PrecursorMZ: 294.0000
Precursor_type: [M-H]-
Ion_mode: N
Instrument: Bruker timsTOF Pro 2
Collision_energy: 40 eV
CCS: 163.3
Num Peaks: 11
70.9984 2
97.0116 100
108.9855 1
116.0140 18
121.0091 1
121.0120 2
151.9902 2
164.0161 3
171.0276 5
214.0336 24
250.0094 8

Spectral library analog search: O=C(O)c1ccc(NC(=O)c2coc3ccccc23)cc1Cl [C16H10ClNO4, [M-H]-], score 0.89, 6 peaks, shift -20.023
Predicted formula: C13H10ClNO3S
Calculated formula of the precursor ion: C13H9ClNO3S-
What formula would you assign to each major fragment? 250.0094 C12H9ClNOS-, 214.0336 C12H8NOS-, 116.0140 C7H2NO-, 97.0116 C5H5S-
Name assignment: 2-chloro-4-(4-methylthiophene-3-amido)benzoic acid
SMILES: Cc1cscc1C(=O)Nc1ccc(C(=O)O)c(Cl)c1
